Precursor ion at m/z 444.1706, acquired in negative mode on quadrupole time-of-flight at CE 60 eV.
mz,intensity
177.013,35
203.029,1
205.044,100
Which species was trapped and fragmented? [M+HCOO]-
Neutral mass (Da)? 399.1729
From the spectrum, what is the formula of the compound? C20H25N5O2S
Can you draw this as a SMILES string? Cc1nn(C)cc1C(C)NC(=O)CCn1cnc2sc3c(c2c1=O)CCCC3
